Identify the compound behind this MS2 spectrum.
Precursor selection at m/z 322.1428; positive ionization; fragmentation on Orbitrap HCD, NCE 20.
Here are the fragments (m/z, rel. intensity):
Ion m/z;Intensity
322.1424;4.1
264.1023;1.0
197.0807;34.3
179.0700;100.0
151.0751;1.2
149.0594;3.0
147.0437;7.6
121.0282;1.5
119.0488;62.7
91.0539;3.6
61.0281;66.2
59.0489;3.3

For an [M+H]+ ion, the uncharged species has mass 322.1428 - 1.0073 = 321.1355 Da.
A 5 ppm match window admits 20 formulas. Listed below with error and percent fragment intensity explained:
C10H17F2N7O3 -1.8 ppm, 85%
C20H19NO3 -3.0 ppm, 88%
C11H21FN5O3P -3.4 ppm, 85%
C12H21ClFN5O2 -3.9 ppm, 62%
Most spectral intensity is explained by C20H19NO3; it sits at -3.0 ppm with RDBE 12.
Going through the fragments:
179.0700 C10H11O3+, loss of C10H9N
147.0437 C9H7O2+, loss of C11H13NO
119.0488 C8H7O+, loss of C12H13NO2
91.0539 C7H7+, loss of C13H13NO3
61.0281 C2H5O2+, loss of C18H15NO
Fragment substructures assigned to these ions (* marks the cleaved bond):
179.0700 *C(=O)c1ccccc1OCCOC
147.0437 *CCOc1ccccc1C(*)=O
119.0488 *CCOc1ccccc1*
61.0281 *OCCO*
Best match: 2-(2-methoxyethoxy)-N-(1-naphthyl)benzamide (C20H19NO3), SMILES COCCOc1ccccc1C(=O)Nc1cccc2ccccc12
